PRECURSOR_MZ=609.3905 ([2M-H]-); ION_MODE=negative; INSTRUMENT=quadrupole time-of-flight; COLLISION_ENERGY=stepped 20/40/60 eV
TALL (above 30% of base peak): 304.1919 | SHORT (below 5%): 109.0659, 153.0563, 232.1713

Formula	C18H27NO3
Fragments	304.1919 C18H26NO3-
Rdbe	6
Smiles	O=C(O)CC1(CC(=O)N2CCCC3(CC=CCC3)C2)CCC1
